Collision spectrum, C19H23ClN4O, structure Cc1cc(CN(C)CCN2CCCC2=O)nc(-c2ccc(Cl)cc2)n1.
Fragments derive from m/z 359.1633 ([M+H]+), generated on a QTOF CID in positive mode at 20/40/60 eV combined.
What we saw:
strong (>30%): 112.0762 [C6H10NO+] 359.1644 [C19H24ClN4O+]
medium (5-30%): 69.0336 [C4H5O+] 84.0808 [C5H10N+]
weak (<5%): 247.0874 232.0644 [C12H11ClN3+]
Collision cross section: 184.9
